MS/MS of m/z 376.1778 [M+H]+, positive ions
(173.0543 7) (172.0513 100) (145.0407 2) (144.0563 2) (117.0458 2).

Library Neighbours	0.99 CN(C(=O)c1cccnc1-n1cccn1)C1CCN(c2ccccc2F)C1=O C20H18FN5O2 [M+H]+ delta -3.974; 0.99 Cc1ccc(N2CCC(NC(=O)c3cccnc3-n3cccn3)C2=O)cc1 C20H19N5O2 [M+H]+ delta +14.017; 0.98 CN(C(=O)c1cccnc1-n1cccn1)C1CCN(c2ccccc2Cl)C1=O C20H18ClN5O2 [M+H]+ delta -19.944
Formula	C21H21N5O2
Fragments	172.0513 C9H6N3O+
Smiles	CN(C(=O)c1cccnc1-n1cccn1)C1CCN(Cc2ccccc2)C1=O
Instrument	Bruker timsTOF Pro 2
Collision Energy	40 eV
Ccs	186.8
